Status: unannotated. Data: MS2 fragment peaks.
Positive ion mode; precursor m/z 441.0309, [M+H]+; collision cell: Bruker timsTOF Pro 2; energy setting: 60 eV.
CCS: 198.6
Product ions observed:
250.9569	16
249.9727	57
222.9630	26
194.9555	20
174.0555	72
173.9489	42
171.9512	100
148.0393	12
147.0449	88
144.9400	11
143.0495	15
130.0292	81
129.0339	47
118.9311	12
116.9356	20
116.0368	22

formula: C18H13BrN6O3
smiles: O=C(NCCN1C(=O)c2ccccc2C1=O)c1ccc(-n2cc(Br)cn2)nn1
